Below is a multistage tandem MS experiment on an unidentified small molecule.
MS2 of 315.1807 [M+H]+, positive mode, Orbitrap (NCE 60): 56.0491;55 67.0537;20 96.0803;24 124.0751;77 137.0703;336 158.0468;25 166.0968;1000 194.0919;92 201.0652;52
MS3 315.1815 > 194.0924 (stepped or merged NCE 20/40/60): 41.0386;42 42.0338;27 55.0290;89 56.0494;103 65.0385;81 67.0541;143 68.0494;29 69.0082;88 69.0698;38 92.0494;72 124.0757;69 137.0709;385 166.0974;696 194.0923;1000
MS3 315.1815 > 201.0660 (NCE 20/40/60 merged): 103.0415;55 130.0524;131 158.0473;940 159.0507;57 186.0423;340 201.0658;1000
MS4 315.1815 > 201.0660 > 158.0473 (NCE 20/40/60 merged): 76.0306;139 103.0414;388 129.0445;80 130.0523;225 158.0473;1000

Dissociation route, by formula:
C17H23N4O2+ -(C8H11N)-> C9H12N3O2+
1. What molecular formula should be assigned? C17H22N4O2
2. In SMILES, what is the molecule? CCc1nc(N)n(CC(=O)Nc2cccc(C)c2C)c(=O)c1C
